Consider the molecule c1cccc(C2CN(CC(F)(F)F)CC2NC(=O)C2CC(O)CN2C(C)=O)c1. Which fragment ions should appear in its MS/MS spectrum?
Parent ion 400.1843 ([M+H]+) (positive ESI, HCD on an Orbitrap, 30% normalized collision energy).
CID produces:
strong (>30%): 86.0598 128.0703
medium (5-30%): 156.0652
weak (<5%): 228.1001
